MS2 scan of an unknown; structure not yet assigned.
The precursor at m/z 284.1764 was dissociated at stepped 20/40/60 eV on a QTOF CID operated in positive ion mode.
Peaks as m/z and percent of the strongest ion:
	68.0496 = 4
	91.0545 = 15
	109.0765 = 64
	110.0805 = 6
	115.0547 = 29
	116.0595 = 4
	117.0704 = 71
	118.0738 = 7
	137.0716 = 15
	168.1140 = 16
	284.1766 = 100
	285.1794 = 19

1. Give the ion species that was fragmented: [M+H]+
2. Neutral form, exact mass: 283.1685
3. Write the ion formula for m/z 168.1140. C8H14N3O+
4. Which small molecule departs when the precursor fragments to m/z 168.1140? C9H8
5. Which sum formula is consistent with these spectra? C17H21N3O
6. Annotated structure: Cc1[nH]nc(C)c1CC(=O)N(C)C1CCc2ccccc21
